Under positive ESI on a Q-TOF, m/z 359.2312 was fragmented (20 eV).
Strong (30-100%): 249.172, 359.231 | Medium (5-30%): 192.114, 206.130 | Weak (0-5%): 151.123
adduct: [M+H]+
neutral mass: 358.2230
formula: C17H26N8O
fragments: 249.172 C13H21N4O+; 206.130 C11H16N3O+; 192.114 C10H14N3O+
smiles: CCc1noc(C23CCN(C)CC2CN(Cc2nnnn2C2CC2)C3)n1
